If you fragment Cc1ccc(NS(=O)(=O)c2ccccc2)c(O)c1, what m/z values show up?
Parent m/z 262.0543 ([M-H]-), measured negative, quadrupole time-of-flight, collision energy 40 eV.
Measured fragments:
141.001 <1000>, 77.040 <342>, 93.034 <98>, 63.962 <75>
